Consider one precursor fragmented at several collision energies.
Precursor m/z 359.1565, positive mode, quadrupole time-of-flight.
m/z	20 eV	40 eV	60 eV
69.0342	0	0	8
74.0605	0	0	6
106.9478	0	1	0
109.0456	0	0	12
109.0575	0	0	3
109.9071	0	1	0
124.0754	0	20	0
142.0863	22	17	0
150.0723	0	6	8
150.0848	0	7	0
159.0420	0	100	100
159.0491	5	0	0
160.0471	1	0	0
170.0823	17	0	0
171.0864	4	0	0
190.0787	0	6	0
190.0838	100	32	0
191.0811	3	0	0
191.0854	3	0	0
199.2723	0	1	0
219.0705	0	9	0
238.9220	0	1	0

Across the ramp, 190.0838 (C9H11F3N+) is the base peak at the low end and 159.0420 (C8H6F3+) at the high end.
Q: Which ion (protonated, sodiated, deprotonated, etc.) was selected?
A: [M+H]+
Q: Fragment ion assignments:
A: 190.0838 C9H11F3N+, 170.0823 C8H12NO3+, 159.0420 C8H6F3+, 142.0863 C7H12NO2+, 124.0754 C7H10NO+
Q: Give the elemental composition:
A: C17H21F3N2O3
Q: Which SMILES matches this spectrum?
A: CC(O)C(NC(=O)C1CC1)C(=O)N(C)Cc1ccccc1C(F)(F)F
